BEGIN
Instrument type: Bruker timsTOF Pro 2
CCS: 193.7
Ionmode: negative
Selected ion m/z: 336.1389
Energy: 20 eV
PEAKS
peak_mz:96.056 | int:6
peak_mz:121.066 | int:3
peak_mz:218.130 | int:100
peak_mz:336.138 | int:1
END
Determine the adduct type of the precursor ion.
[M-H]-
Determine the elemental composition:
C16H23N3O3S
Assign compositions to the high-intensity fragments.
218.130 C12H16N3O-; 96.056 C4H6N3-
Putative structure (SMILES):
Cc1cc(NC(=O)CC2=CCCCC2)n(C2CCS(=O)(=O)C2)n1
Substance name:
2-(cyclohex-1-en-1-yl)-N-[1-(1,1-dioxo-1lambda6-thiolan-3-yl)-3-methyl-1H-pyrazol-5-yl]acetamide
